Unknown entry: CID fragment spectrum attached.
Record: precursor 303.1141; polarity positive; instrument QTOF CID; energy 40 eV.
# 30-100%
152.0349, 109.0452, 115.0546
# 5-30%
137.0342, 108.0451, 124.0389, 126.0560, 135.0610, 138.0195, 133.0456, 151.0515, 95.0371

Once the [M+H]+ adduct is accounted for, M = 303.1141 - 1.0073 = 302.1068 Da.
The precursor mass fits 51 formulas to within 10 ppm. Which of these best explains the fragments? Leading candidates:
C16H15FN2O3 +0.5 ppm, 100%
C13H16F2N2O4 -3.3 ppm, 100%
C11H16ClFN6O +3.3 ppm, 100%
C10H16FN6O2P +3.9 ppm, 100%
C9H12F2N8O2 +5.6 ppm, 100%
Fragment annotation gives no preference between C16H15FN2O3 and C13H16F2N2O4; C16H15FN2O3 is the formula (+0.5 ppm, RDBE 10).
Diagnostic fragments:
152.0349 C7H6NO3+, loss of C9H10FN
138.0195 C6H4NO3+, loss of C10H12FN
137.0342 C6H5N2O2+, loss of C10H11FO
135.0610 C9H8F+, loss of C7H8N2O3
124.0389 C6H6NO2+, loss of C10H10FNO
115.0546 C9H7+, loss of C7H9FN2O3
109.0452 C7H6F+, loss of C9H10N2O3; fluorobenzyl
Substructure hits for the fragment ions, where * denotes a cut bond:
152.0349 *C(=O)c1c[nH]c(=O)cc1OC
138.0195 *Oc1cc(=O)[nH]cc1C(*)=O
137.0342 *NC(=O)c1c[nH]c(=O)cc1*
135.0610 *C1CC1c1cccc(F)c1
With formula C16H15FN2O3, the structure that explains the spectrum is COc1cc(=O)[nH]cc1C(=O)NC1CC1c1cccc(F)c1.
